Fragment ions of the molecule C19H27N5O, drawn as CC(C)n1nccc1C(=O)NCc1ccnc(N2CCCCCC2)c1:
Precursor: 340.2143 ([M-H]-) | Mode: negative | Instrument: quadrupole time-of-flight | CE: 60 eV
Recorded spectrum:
medium: 82.066 [C5H8N-] / 175.125 [C11H15N2-]
strong: 67.030 [C3H3N2-]
CCS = 190.7
